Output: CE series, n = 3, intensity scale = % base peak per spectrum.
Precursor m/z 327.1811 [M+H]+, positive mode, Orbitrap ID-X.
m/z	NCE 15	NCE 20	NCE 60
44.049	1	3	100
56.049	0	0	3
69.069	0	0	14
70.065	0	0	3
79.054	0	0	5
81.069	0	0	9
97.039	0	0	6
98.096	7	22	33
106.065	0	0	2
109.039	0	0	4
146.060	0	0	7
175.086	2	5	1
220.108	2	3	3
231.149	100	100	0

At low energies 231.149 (C14H19N2O+) dominates the spectrum; 44.049 (C2H6N+) does so at high energies.
- Which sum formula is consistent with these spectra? C18H22N4O2
- Output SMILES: Cc1ccc(NC(=O)N2CCCC(COc3ncccn3)C2)cc1
